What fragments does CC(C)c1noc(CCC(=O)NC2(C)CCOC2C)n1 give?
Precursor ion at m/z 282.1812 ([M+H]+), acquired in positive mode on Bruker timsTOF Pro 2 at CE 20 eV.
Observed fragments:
Peak m/z = 98.0969,99.0808,125.0347,166.0978,167.0819,184.1084,282.1817
rel_int = 140,391,116,115,99,66,1000
label = C6H12N+,C6H11O+,C5H5N2O2+,C8H12N3O+,C8H11N2O2+,C8H14N3O2+,C14H24N3O3+
CCS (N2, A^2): 164.3
